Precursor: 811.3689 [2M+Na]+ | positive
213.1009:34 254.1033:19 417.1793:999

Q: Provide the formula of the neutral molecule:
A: C23H26N2O4
Q: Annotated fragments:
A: 417.1793 C23H26N2NaO4+; 213.1009 C11H14N2NaO+
Q: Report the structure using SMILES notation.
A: c1ccc2c(c1OCC(=O)NCc1ccc(N3CCCC3=O)cc1)OC(C)(C)C2
Q: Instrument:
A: Bruker timsTOF Pro 2
Q: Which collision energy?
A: 20/40/60 eV combined
Q: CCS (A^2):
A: 275.6
